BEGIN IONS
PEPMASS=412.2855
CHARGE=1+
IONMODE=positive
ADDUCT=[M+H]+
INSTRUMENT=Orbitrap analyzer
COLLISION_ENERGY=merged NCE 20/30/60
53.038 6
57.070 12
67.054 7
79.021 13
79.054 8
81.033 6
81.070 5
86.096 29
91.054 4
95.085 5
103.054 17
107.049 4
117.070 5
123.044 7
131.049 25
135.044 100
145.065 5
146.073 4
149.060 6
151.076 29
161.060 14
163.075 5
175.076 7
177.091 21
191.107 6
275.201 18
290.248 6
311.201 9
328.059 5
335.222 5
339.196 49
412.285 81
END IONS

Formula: C26H37NO3
Smiles: CC(C)CNC(=O)C=CC=CCCCCCCCCC=Cc1ccc2c(c1)OCO2
Name: Brachystamide b
